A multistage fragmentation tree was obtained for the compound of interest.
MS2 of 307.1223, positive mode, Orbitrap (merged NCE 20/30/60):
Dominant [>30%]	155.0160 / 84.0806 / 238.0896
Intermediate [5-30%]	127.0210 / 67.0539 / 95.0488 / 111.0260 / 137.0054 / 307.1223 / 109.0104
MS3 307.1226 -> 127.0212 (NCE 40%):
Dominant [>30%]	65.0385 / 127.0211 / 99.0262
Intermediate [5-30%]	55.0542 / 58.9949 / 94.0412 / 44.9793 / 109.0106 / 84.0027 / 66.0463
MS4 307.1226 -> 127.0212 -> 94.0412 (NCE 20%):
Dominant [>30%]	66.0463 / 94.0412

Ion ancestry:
C14H19N4O2S+ -(C8H12N4O)-> C6H7OS+ -(HS)-> C6H6O+
Adduct: [M+H]+
Formula: C14H18N4O2S
Smiles: Cc1sc(C(=O)O)cc1CN1CCCC(n2cncn2)C1
